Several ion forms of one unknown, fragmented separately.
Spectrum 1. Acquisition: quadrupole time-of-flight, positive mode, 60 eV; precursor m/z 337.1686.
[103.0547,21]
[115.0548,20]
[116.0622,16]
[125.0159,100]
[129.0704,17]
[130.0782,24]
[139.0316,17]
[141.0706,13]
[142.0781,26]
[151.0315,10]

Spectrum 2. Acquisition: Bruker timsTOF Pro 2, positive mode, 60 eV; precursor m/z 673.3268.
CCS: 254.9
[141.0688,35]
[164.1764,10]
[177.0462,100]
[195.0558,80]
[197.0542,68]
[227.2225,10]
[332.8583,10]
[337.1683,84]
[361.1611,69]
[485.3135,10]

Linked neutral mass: 336.1613 from 337.1686 as [M+H]+, 336.1598 from 673.3268 as [2M+H]+
What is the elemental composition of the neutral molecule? C18H25ClN2O2. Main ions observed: from the [M+H]+ precursor, 142.0781 C11H10+; 130.0782 C10H10+; 125.0159 C7H6Cl+; 115.0548 C9H7+; 103.0547 C8H7+. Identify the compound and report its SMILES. CNCC1CCN(C(=O)C2(c3ccccc3Cl)CCOCC2)C1.
